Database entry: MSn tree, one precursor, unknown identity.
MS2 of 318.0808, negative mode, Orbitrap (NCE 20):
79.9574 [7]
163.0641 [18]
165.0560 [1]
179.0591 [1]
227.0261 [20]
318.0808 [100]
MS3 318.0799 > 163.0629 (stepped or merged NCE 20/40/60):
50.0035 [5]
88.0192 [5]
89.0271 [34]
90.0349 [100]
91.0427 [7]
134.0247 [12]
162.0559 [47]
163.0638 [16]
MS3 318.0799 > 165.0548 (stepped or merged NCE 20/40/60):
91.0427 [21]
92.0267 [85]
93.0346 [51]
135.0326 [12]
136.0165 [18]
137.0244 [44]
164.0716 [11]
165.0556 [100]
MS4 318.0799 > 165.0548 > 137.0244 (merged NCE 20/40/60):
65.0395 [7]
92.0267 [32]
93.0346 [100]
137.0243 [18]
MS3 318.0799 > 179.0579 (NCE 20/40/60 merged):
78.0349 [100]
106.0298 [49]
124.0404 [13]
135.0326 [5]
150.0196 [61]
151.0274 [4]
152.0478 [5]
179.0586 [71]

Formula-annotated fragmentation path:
C16H16NO4S- -(C7H7O2S)-> C9H9NO2-
Adduct: [M-H]-
Formula: C16H17NO4S
Smiles: CCOC(=O)c1cccc(NS(=O)(=O)Cc2ccccc2)c1
Name: ethyl 3-[(benzylsulfonyl)amino]benzoate
